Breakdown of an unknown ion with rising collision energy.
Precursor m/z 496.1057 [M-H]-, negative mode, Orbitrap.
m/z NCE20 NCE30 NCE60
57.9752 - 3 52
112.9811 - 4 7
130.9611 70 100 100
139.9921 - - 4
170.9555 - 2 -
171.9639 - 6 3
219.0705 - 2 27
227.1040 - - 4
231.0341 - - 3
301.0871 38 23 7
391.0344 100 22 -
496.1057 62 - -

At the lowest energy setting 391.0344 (C14H13N7OS3-) is the base peak; at the highest, 130.9611 (C2HN3S2-) is.
From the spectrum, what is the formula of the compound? C22H23N7OS3. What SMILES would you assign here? CCn1c(SCC(=O)Nc2nnc(SCc3cccc(C)c3)s2)nnc1-c1ccc(N)cc1.
